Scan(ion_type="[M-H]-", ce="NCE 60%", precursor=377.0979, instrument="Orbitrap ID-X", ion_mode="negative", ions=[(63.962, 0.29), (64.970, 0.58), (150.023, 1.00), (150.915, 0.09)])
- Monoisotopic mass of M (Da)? 378.1050
- Precursor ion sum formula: C18H18FN2O4S-
- Which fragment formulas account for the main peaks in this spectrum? 150.023 C4H8NO3S-; 64.970 HO2S-; 63.962 O2S-
- Note: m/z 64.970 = HO2S-
- Precursor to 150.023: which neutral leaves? C14H10FNO
- Neutral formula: C18H19FN2O4S
- What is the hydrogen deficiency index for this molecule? 10
- Which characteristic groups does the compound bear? amide, sulfonamide, benzene ring, aryl fluoride
- Which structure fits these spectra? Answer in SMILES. Cc1cc(NC(=O)c2cccc(S(=O)(=O)NC3CCOC3)c2)ccc1F
